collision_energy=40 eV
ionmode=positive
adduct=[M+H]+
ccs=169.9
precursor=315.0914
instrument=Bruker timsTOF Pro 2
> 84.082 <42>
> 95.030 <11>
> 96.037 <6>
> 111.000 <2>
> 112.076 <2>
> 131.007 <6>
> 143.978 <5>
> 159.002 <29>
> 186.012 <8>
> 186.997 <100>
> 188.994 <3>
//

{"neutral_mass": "314.0833", "precursor_ion": "C14H17ClFN2O3+", "fragments": "186.997 C8H5ClFO2+; 159.002 C7H5ClFO+; 84.082 C5H10N+", "formula": "C14H16ClFN2O3", "rdbe": "7", "groups": "amide, lactam, methoxy, benzene ring, aryl fluoride, aryl chloride", "name": "3-chloro-2-fluoro-5-methoxy-N-(2-oxoazepan-3-yl)benzamide", "smiles": "COc1cc(Cl)c(F)c(C(=O)NC2CCCCNC2=O)c1"}
